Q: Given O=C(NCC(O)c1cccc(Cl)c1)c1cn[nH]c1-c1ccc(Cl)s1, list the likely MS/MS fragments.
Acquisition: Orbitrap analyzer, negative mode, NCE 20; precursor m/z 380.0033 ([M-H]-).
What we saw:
380.0031 <1.00> [C16H12Cl2N3O2S-] 344.0265 <0.24> [C16H11ClN3O2S-] 182.9785 <0.06> [C7H4ClN2S-]
